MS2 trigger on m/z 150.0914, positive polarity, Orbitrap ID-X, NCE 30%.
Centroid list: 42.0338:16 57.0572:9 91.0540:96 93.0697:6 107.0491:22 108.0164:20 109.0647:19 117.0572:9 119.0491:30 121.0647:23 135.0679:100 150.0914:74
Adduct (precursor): [M+H-H2O]+
Composition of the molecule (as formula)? C9H13NO2
Functional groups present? phenol, alcohol, secondary amine, benzene ring
Which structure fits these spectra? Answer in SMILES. CNCC(O)c1ccc(O)cc1
Assigned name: (-)-Synephrine
